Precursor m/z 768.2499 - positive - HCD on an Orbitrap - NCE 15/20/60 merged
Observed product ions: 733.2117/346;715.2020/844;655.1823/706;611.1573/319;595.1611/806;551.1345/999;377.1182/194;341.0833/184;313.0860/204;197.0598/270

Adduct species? [M+NH4]+
Neutral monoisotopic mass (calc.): 750.2160
Looking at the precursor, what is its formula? C38H42NO16+
Fragment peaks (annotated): 733.2117 C38H37O15+; 715.2020 C38H35O14+; 655.1823 C36H31O12+; 611.1573 C34H27O11+; 595.1611 C34H27O10+
Label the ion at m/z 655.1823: C36H31O12+
To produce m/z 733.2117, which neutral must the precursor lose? H5NO
Suggest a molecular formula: C38H38O16
Note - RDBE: 20
Classification: Lignans, neolignans and related compounds
What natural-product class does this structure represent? Polyketides; Polycyclic aromatic polyketides; Angucyclines
Structural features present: ester, ketone, phenol, alcohol, benzene ring, epoxide
Which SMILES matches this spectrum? C(C)(=O)OC(C)C1C(C)(O)CC(=O)C23OC12C(=O)c1ccc(-c2ccc4c(c2O)C(O)C25OC2(C4=O)C(C(C)OC(C)=O)C(C)(O)CC5=O)c(O)c1C3O
Which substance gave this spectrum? Julichrome Q3-3
Taxa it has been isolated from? Streptomyces afghaniensis
